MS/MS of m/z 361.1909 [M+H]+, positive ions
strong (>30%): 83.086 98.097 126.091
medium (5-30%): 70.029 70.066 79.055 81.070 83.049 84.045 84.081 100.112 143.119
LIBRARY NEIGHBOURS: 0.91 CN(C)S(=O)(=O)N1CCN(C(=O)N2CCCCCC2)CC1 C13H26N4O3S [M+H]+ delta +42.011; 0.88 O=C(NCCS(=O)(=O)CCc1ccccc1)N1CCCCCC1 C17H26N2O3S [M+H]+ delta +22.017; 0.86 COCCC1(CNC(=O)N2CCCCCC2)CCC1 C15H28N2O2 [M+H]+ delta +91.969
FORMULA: C15H28N4O4S
FRAGMENTS: 126.091 C7H12NO+, 98.097 C6H12N+, 83.086 C6H11+
SMILES: O=C(N1CCCCCC1)N1CCN(S(=O)(=O)N2CCOCC2)CC1
NAME: 1-[4-(morpholine-4-sulfonyl)piperazine-1-carbonyl]azepane
INSTRUMENT: Bruker timsTOF Pro 2
COLLISION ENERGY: 60 eV
CCS: 180.4
